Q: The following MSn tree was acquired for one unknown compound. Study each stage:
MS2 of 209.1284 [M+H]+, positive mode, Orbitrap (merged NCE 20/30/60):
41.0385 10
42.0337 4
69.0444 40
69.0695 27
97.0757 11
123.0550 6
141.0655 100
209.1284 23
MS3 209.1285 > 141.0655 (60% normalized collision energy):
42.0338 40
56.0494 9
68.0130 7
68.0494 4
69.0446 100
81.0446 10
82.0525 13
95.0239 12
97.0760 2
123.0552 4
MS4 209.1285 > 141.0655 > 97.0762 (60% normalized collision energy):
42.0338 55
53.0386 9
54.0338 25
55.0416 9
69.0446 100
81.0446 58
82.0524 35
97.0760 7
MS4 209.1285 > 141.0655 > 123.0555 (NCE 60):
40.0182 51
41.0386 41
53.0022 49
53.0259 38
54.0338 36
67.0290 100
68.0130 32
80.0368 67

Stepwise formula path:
C11H17N2O2+ -(C5H8)-> C6H9N2O2+ -(CO2)-> C5H9N2+
C11H17N2O2+ -(C5H8)-> C6H9N2O2+ -(H2O)-> C6H7N2O+
FORMULA	C11H16N2O2
SMILES	C1CCCC1n1ncc(C(=O)O)c1CC
